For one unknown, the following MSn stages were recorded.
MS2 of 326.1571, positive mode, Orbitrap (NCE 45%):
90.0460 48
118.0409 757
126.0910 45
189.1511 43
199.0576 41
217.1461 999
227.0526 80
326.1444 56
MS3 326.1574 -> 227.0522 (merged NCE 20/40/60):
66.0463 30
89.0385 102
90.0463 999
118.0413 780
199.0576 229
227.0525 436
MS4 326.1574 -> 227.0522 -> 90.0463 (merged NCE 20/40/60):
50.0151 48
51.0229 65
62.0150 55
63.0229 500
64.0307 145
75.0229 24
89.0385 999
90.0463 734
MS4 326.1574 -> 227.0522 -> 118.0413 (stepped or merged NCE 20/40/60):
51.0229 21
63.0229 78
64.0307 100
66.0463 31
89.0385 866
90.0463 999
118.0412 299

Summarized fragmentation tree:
C20H24NOS+ -(C6H13N)-> C14H11OS+ -(C7H5OS)-> C7H6+
C20H24NOS+ -(C6H13N)-> C14H11OS+ -(C6H5S)-> C8H6O+
- Adduct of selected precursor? [M+H]+
- Formula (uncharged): C20H23NOS
- Title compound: 1-azepanyl-[4-[(phenylthio)methyl]phenyl]methanone
- Enter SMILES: O=C(c1ccc(CSc2ccccc2)cc1)N1CCCCCC1
